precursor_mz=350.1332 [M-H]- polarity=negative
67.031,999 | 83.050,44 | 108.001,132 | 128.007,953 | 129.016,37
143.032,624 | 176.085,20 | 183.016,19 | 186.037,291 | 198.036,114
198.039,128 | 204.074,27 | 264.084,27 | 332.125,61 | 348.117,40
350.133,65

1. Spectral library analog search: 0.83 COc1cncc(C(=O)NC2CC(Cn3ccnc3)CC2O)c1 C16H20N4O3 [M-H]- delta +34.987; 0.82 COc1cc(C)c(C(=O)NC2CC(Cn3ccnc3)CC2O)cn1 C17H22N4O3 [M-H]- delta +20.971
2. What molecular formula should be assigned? C17H19F2N3O3
3. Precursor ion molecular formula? C17H18F2N3O3-
4. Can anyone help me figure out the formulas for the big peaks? 332.125 C17H16F2N3O2-; 198.039 C9H6F2NO2-; 186.037 C8H6F2NO2-; 143.032 C7H5F2O-; 83.050 C5H7O-
5. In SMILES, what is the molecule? COc1cc(C(=O)NC2CC(Cn3ccnc3)CC2O)cc(F)c1F
6. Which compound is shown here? rac-3,4-difluoro-N-[(1R,2R)-2-hydroxy-4-[(1H-imidazol-1-yl)methyl]cyclopentyl]-5-methoxybenzamide
7. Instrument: Bruker timsTOF Pro 2
8. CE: 40 eV
9. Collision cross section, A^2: 185.1
